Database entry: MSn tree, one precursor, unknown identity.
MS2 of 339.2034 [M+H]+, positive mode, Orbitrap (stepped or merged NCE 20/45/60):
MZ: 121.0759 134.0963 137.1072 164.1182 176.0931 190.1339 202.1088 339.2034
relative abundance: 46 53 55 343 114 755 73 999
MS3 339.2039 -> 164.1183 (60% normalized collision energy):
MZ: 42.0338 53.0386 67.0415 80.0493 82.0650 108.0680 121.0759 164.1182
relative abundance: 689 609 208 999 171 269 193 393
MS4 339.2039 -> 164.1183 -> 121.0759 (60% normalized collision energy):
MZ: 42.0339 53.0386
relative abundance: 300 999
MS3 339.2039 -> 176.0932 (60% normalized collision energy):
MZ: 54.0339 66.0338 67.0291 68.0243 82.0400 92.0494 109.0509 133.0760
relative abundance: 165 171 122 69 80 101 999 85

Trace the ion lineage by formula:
C17H23N8+ -(C8H9N5)-> C9H14N3+ -(C2H5N)-> C7H9N2+
C17H23N8+ -(C9H13N3)-> C8H10N5+
Formula	C17H22N8
Smiles	C1CN(c2nc(C)nc(C)c2C)CCN1c1cc(C)nc2ncnn12
Name	2,4,5-trimethyl-6-(4-{5-methyl-[1,2,4]triazolo[1,5-a]pyrimidin-7-yl}piperazin-1-yl)pyrimidine
